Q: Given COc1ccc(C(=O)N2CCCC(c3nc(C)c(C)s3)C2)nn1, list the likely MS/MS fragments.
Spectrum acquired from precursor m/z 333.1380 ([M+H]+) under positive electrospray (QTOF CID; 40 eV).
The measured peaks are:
WEAK: m/z 127.045 [C6H9NS+], 151.045 [C8H9NS+], 152.052 [C8H10NS+], 154.068 [C8H12NS+], 168.084 [C9H14NS+], 178.069 [C10H12NS+], 192.113 [C10H14N3O+]
MEDIUM: m/z 109.040 [C5H5N2O+], 126.038 [C6H8NS+], 137.035 [C6H5N2O2+], 164.053 [C9H10NS+], 165.061 [C9H11NS+], 167.071, 182.081, 223.091 [C11H15N2OS+]
STRONG: m/z 180.085 [C10H14NS+]
